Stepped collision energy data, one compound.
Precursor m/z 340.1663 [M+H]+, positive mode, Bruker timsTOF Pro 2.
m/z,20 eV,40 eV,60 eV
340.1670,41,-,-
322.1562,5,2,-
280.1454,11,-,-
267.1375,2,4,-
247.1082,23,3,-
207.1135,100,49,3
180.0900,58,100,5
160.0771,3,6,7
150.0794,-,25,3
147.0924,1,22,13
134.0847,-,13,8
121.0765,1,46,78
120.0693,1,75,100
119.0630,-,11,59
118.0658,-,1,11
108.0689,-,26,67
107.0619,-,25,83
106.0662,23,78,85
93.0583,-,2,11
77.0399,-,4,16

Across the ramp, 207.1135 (C11H15N2O2+) is the base peak at the low end and 120.0693 (C7H8N2+) at the high end.
FRAGMENTS	280.1454 C17H18N3O+, 247.1082 C13H15N2O3+, 207.1135 C11H15N2O2+, 180.0900 C9H12N2O2+, 150.0794 C8H10N2O+, 147.0924 C9H11N2+, 134.0847 C8H10N2+, 121.0765 C7H9N2+
FORMULA	C19H21N3O3
SMILES	COCC(=O)Nc1ccc(NC2CCN(c3ccccc3)C2=O)cc1
